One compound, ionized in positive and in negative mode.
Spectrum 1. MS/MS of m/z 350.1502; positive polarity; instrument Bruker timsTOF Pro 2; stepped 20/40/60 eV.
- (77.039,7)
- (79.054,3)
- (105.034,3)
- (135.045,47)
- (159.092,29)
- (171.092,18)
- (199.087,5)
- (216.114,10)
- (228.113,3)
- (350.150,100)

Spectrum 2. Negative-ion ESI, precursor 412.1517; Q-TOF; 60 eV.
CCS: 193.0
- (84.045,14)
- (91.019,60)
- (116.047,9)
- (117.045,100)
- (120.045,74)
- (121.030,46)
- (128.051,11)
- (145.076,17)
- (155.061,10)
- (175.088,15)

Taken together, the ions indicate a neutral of 367.1535 from 350.1502 as [M+H-H2O]+, 367.1535 from 412.1517 as [M+HCOO]-.
{"formula": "C20H21N3O4", "fragments": "from the [M+H-H2O]+ precursor, 216.114 C12H14N3O+, 171.092 C11H11N2+, 159.092 C10H11N2+, 135.045 C8H7O2+, 77.039 C6H5+", "smiles": "c12ccc(CNC(=O)CNc3ccccc3N3CCCC3=O)cc1OCO2"}
